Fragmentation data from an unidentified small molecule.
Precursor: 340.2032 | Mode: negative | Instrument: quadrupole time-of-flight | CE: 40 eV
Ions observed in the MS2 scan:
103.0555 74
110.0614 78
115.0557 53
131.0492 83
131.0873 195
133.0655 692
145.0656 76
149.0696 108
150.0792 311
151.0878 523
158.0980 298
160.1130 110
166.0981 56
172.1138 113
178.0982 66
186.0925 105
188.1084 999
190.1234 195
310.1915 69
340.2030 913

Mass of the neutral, [M-H]- basis: 340.2032 + 1.0073 = 341.2105 Da
Elemental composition C20H27N3O2 (+0.4 ppm, RDBE 9), picked from 27 formulas within 10 ppm.
Explaining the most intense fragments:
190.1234 C12H16NO-, loss of C8H10N2O
188.1084 C12H14NO-, loss of C8H12N2O
172.1138 C12H14N-, loss of C8H12N2O2
160.1130 C11H14N-, loss of C9H12N2O2
158.0980 C11H12N-, loss of C9H14N2O2
151.0878 C8H11N2O-, loss of C12H15NO
150.0792 C8H10N2O-, loss of C12H16NO
133.0655 C9H9O-, loss of C11H17N3O
131.0873 C10H11-, loss of C10H15N3O2
Everything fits CN(C)C(=O)c1ccc(CN2CCC(c3ccccc3)C(CO)C2)[nH]1, a C20H27N3O2 molecule.
